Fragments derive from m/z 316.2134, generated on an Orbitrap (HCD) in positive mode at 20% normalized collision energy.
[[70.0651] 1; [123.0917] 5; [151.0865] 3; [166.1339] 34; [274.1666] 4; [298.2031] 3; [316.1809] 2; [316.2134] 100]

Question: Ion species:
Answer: [M+H]+
Question: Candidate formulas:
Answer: C9H27ClFN9 (-0.2 ppm), C17H25N5O (+0.7 ppm), C12H25F4N5 (+4.8 ppm), C16H29NO5 (+4.9 ppm); 7 CHNOPSFCl formulas within 5 ppm
Question: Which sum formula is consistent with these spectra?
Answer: C17H25N5O
Question: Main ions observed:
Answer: 298.2031 C17H24N5+, 274.1666 C14H20N5O+, 166.1339 C9H16N3+, 151.0865 C8H11N2O+, 123.0917 C7H11N2+
Question: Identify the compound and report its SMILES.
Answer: CC(C)n1ccc(CC(=O)N2CCCC(c3ccnn3C)C2)n1
